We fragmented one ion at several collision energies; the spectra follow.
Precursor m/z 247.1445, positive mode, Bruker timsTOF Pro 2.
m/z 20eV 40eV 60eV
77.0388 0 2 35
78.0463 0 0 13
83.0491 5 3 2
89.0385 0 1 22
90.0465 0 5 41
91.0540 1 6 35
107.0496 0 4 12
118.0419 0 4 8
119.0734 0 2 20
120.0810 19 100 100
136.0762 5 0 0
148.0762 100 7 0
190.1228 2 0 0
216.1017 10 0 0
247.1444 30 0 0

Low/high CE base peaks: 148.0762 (C9H10NO+) / 120.0810 (C8H10N+).
Q: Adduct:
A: [M+H]+
Q: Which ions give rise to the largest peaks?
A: 216.1017 C13H14NO2+; 148.0762 C9H10NO+; 120.0810 C8H10N+; 119.0734 C8H9N+; 107.0496 C7H7O+; 91.0540 C7H7+; 90.0465 C7H6+; 89.0385 C7H5+
Q: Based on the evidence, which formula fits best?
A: C14H18N2O2
Q: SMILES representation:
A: CNC(=O)c1ccc(CNC(=O)C2CC2C)cc1
Q: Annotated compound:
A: N-methyl-4-{[(2-methylcyclopropyl)formamido]methyl}benzamide
